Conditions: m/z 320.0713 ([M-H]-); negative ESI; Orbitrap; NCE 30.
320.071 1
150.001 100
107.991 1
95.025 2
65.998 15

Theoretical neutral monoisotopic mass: 321.0783
Candidate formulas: C8H14F3N3O7 (+0.6 ppm), C14H15N3O4S (+0.8 ppm), C9H16ClN7O2S (+3.4 ppm); 40 CHNOPSFCl formulas within 5 ppm
Neutral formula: C14H15N3O4S
Main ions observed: 150.001 C7H4NOS-; 65.998 C3NO-
Give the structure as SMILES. NC(=O)C1(O)CCN(C(=O)c2cc(-c3cccs3)on2)CC1
